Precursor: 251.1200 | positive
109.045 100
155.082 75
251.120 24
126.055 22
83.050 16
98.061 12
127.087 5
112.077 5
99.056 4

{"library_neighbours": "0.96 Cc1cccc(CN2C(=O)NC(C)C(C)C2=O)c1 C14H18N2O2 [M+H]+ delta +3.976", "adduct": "[M+H]+", "neutral_mass": "250.1118", "formula": "C13H15FN2O2", "fragments": "155.082 C7H11N2O2+, 127.087 C6H11N2O+, 126.055 C6H8NO2+, 112.077 C6H10NO+, 109.045 C7H6F+, 99.056 C4H7N2O+, 98.061 C5H8NO+, 83.050 C5H7O+", "rdbe": "7", "smiles": "CC1NC(=O)N(Cc2ccccc2F)C(=O)C1C", "name": "3-[(2-fluorophenyl)methyl]-5,6-dimethyl-1,3-diazinane-2,4-dione", "instrument": "Bruker timsTOF Pro 2", "collision_energy": "20 eV"}
